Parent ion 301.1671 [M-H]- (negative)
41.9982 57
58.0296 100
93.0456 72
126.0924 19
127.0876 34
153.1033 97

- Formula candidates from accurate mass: C16H22N4O2 (+0.3 ppm), C9H22N10S (-1.9 ppm), C15H26O6 (+4.8 ppm); 10 CHNOPSFCl formulas within 5 ppm
- Formula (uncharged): C16H22N4O2
- Parent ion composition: C16H21N4O2-
- Fingerprint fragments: 41.9982 = cyanate
- How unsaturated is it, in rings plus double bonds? 8
- Functional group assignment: amide; pyridine; piperidine
- Candidate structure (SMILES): CC(=O)N1CCC(C(=O)NC2CN(c3ccccn3)C2)CC1
- What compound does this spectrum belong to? 1-acetyl-N-[1-(pyridin-2-yl)azetidin-3-yl]piperidine-4-carboxamide
- Instrument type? Orbitrap ID-X
- Collision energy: NCE 60%
